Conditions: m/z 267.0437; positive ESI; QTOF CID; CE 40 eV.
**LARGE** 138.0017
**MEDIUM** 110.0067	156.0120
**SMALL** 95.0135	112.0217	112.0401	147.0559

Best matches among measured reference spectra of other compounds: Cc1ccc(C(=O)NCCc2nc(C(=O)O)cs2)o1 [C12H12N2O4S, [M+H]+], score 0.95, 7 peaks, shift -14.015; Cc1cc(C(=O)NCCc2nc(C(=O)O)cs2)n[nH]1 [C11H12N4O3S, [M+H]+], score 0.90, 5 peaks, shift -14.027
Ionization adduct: [M+H]+
Exact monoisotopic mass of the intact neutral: 266.0361
Which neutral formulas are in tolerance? C11H10N2O4S (+1.1 ppm), C8H11FN2O5S (-3.2 ppm), C7H3F5N6 (+9.4 ppm); 45 CHNOPSFCl formulas within 10 ppm
Anyone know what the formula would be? C11H10N2O4S
Assign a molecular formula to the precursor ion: C11H11N2O4S+
Structure, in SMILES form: O=C(O)c1csc(CCNC(=O)c2ccco2)n1
